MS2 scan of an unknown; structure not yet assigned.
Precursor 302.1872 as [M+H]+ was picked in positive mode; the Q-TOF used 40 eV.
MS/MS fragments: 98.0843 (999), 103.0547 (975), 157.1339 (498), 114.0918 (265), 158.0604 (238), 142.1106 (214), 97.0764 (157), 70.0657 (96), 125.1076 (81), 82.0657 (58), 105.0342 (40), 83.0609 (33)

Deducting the [M+H]+ adduct from the precursor gives 302.1872 - 1.0073 = 301.1799 Da.
How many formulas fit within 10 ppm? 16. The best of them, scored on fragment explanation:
C10H23N9S +0.7 ppm, 66%
C17H23N3O2 +3.0 ppm, 100%
C10H20FN9O +8.1 ppm, 93%
C12H21F2N7 -9.1 ppm, 66%
Scoring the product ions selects C17H23N3O2 (mass error +3.0 ppm, RDBE 8).
What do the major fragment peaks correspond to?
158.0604 C10H8NO+, loss of C7H16N2O
157.1339 C8H17N2O+, loss of C9H7NO
142.1106 C7H14N2O+, loss of C10H10NO
114.0918 C6H12NO+, loss of C11H12N2O
98.0843 C5H10N2+, loss of C12H14NO2
97.0764 C5H9N2+, loss of C12H15NO2
70.0657 C4H8N+, loss of C13H16N2O2
We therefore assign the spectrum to COCCN1CCN(Cc2nc(-c3ccccc3)co2)CC1, a compound of formula C17H23N3O2.
